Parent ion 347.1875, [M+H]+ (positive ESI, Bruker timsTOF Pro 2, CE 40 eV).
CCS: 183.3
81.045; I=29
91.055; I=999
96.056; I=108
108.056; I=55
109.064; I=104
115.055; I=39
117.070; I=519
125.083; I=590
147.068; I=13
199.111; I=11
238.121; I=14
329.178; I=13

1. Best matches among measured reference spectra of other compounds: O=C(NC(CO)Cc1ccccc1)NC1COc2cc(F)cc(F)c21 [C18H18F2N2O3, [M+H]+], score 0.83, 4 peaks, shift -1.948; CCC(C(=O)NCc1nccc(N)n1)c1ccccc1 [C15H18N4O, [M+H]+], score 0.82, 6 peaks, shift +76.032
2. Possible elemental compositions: C18H23FN4O2 (-0.8 ppm), C21H22N4O (+2.5 ppm), C11H23FN10S (-2.8 ppm), C10H24F2N6O5 (+7.5 ppm); 43 CHNOPSFCl formulas within 10 ppm
3. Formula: C21H22N4O
4. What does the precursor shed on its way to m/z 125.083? C16H14O
5. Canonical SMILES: C(NC(=O)C(Cc1ccccc1)Cc1ccccc1)c1nccc(N)n1
